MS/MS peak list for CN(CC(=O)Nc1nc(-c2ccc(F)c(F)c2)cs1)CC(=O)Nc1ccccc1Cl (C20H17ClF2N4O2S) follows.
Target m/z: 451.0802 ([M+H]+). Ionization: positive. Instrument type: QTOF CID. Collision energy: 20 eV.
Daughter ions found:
211.064:431[C10H12ClN2O+] 213.030:70 296.067:999 324.062:75 451.081:631[C20H18ClF2N4O2S+]
Ion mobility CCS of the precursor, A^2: 204.8
